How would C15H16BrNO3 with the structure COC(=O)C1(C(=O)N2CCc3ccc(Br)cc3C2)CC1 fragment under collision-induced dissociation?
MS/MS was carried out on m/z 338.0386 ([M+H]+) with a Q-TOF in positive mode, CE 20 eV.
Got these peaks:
S (above 30% of base peak): [127.040 [C6H7O3+]; 306.013 [C14H13BrNO2+]; 338.039 [C15H17BrNO3+]]
M (5-30%): [95.013 [C5H3O2+]; 97.029 [C5H5O2+]]
W (below 5%): [209.991 [C9H9BrN+]; 237.987 [C10H9BrNO+]]
Collision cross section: 168.1
